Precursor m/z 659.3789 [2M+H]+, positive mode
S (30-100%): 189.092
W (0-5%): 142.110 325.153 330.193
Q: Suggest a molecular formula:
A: C17H23N5O2
Q: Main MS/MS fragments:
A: 330.193 C17H24N5O2+; 189.092 C12H13O2+
Q: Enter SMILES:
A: COc1ccc2oc(C(C)NCc3nnnn3C(C)C)c(C)c2c1
Q: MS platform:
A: Bruker timsTOF Pro 2
Q: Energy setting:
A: 20 eV
Q: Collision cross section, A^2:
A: 251.9
